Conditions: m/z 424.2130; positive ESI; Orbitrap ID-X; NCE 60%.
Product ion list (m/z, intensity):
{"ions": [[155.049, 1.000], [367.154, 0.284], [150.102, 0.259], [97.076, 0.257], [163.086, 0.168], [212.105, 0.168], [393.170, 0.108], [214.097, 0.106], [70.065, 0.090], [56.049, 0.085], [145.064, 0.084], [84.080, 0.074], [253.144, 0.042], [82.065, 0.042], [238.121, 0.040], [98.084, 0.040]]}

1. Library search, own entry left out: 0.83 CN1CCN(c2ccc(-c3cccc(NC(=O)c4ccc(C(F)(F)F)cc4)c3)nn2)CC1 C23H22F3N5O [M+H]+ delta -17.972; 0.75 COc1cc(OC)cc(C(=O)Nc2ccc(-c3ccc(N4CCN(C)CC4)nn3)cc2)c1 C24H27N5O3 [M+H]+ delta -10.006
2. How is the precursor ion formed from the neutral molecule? [M+H]+
3. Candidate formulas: C26H25N5O (-0.4 ppm), C17H33N3O7S (+4.3 ppm), C11H32ClFN9O3P (+4.5 ppm); 47 CHNOPSFCl formulas within 5 ppm
4. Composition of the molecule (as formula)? C26H25N5O
5. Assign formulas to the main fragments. 393.170 C25H21N4O+; 367.154 C23H19N4O+; 212.105 C12H12N4+; 155.049 C11H7O+; 150.102 C8H12N3+; 97.076 C5H9N2+; 70.065 C4H8N+; 56.049 C3H6N+
6. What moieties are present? amide, tertiary amine, benzene ring, piperazine
7. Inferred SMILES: c1cc(-c2ccc(NC(=O)c3cccc4ccccc34)cc2)nnc1N1CCN(C)CC1
